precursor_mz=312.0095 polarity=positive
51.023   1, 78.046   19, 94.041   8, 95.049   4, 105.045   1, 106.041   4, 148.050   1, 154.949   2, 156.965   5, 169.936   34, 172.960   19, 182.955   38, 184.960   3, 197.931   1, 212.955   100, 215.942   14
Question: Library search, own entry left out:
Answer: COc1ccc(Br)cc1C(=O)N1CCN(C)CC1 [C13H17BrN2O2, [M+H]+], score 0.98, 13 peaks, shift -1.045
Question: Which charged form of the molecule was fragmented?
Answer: [M+H]+
Question: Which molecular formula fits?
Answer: C10H10BrN5O2
Question: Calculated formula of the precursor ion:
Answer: C10H11BrN5O2+
Question: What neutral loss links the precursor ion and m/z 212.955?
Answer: C2H5N5
Question: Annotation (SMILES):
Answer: COc1ccc(Br)cc1C(=O)Nc1nnn(C)n1
Question: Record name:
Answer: 5-bromo-2-methoxy-N-(2-methyltetrazol-5-yl)benzamide
Question: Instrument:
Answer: Orbitrap ID-X
Question: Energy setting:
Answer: 60% (normalized)
